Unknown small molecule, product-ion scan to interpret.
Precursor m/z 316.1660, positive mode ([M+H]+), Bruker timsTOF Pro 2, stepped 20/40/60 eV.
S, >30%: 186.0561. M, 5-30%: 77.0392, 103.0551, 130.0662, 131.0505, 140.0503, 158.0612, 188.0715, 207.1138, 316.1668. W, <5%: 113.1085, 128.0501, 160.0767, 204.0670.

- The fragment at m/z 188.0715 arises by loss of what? C6H12N2O
- Elemental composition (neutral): C17H21N3O3
- IHD? 9
- Deduced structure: Cc1nc(-c2ccco2)ccc1C(=O)N1CCN(CCO)CC1
